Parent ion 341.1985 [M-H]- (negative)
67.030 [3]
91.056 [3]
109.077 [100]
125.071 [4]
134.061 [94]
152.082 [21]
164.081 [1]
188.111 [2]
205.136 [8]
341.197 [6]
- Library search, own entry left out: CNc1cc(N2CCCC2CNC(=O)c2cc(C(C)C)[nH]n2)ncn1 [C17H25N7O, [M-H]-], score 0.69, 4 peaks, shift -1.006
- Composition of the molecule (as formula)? C19H26N4O2
- To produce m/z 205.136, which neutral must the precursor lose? C7H8N2O
- Substructures: amide; benzene ring; pyrazole
- Candidate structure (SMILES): CCCn1cc(C(=O)NC(C)C(C)NC(=O)c2ccccc2C)cn1
- Instrument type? Bruker timsTOF Pro 2
- Energy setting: 40 eV
- CCS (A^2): 188.2
